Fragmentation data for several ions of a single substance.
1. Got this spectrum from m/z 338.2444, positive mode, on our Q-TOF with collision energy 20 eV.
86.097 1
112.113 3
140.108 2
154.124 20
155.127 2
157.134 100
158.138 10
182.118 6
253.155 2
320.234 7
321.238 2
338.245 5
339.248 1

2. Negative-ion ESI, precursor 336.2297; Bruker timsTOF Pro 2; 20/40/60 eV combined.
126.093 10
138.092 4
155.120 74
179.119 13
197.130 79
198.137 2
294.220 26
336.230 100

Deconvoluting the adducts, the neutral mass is 337.2371 from 338.2444 as [M+H]+, 337.2370 from 336.2297 as [M-H]-.
Formula	C18H31N3O3
Fragments	from the [M-H]- precursor, 294.220 C16H28N3O2-; 197.130 C10H17N2O2-; 179.119 C10H15N2O-; 155.120 C8H15N2O-; 126.093 C7H12NO-
Smiles	CC(=O)NC1(C(=O)NCCC(=O)NC2CCCC2)CCC(C)CC1
